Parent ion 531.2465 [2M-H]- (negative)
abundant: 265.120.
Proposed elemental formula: C13H18N2O4. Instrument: Bruker timsTOF Pro 2. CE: 20 eV. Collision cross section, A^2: 223.1.
